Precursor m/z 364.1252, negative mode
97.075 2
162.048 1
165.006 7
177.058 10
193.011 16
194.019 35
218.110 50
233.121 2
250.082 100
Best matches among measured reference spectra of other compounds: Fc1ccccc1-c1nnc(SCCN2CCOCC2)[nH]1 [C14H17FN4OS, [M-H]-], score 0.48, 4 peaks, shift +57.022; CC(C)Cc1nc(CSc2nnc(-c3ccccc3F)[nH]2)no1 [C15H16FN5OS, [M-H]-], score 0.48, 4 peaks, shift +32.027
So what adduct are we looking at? [M-H]-
Mass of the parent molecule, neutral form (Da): 365.1322
Formulas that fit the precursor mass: C16H20FN5O2S (+0.8 ppm), C15H22ClF2N3O3 (+1.9 ppm), C13H27ClF2NO4P (-2.6 ppm), C13H24ClN5O3S (+10.0 ppm); 87 CHNOPSFCl formulas within 10 ppm
Formula: C16H20FN5O2S
Which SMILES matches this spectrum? c1ccc(-c2nnc(SCC(=O)NC(=O)NC)n2CC(C)C)c(F)c1
Identify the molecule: 1-(2-{[5-(2-fluorophenyl)-4-(2-methylpropyl)-4H-1,2,4-triazol-3-yl]sulfanyl}acetyl)-3-methylurea
Instrument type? Bruker timsTOF Pro 2
Energy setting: 40 eV
Collision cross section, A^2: 181.2
